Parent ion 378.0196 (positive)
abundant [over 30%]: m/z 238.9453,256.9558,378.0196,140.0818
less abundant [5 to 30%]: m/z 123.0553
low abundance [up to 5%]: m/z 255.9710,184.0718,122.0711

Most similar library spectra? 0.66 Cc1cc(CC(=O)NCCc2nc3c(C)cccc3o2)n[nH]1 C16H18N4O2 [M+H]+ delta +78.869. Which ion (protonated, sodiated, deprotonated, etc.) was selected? [M+H]+. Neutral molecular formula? C14H12BrN5O3. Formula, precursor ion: C14H13BrN5O3+. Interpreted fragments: 140.0818 C6H10N3O+; 123.0553 C6H7N2O+. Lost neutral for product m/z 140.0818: C8H3BrN2O2. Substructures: lactam; benzene ring; imidazole; aryl bromide. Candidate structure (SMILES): O=C1CCC(c2noc(-c3cc(Br)cc4[nH]c(=O)[nH]c34)n2)CN1. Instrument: Orbitrap ID-X. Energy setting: 20% (normalized).
